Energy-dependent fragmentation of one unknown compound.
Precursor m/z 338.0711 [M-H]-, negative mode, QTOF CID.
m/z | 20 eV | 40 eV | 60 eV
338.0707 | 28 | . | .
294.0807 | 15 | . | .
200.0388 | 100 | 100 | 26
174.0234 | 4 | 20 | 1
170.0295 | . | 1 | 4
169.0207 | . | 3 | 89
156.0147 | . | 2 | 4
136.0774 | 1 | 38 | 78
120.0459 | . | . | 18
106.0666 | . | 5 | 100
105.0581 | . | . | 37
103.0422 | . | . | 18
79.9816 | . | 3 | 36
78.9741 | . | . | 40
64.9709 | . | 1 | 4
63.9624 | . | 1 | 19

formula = C15H17NO6S
smiles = COCc1cc(C(=O)O)cc(S(=O)(=O)NCc2ccoc2C)c1
name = 3-(methoxymethyl)-5-{[(2-methylfuran-3-yl)methyl]sulfamoyl}benzoic acid
